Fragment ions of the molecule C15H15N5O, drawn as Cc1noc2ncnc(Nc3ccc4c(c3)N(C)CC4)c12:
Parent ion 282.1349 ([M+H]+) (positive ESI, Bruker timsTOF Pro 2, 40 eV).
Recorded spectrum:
pic 117.0578 intensité 13 C8H7N+
pic 131.0732 intensité 18 C9H9N+
pic 132.0812 intensité 100 C9H10N+
pic 147.0920 intensité 18 C9H11N2+
pic 157.0759 intensité 10
pic 159.0912 intensité 13
pic 169.0760 intensité 10
pic 171.0912 intensité 33
pic 183.0918 intensité 29
pic 186.1033 intensité 24
pic 188.1189 intensité 12
pic 196.0878 intensité 27
pic 197.0926 intensité 33
pic 210.1028 intensité 15
pic 212.1154 intensité 24
pic 213.1002 intensité 11
pic 255.1247 intensité 12 C14H15N4O+
pic 266.1045 intensité 42 C14H12N5O+
Ion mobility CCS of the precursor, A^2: 169.6
